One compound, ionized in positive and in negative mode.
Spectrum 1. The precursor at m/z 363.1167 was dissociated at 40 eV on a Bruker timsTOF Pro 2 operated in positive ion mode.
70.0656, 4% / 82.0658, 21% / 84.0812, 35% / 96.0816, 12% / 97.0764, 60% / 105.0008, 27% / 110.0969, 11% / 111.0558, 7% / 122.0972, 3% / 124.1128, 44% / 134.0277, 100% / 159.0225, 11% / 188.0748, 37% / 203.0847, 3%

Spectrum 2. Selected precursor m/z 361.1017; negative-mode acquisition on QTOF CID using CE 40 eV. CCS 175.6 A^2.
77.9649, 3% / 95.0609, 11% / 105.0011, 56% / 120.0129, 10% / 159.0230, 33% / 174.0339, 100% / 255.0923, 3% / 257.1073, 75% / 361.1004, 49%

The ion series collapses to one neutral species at 362.1094 from 363.1167 as [M+H]+, 362.1090 from 361.1017 as [M-H]-.
- Which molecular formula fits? C13H22N4O4S2
- Assign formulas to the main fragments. from the [M-H]- precursor, 257.1073 C10H17N4O2S-, 174.0339 C5H8N3O2S-, 159.0230 C5H7N2O2S-, 105.0011 C3H5O2S-, 95.0609 C5H7N2-
- Candidate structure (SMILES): Cc1cnn(C)c1S(=O)(=O)NC1CCCN(S(=O)(=O)C2CC2)C1
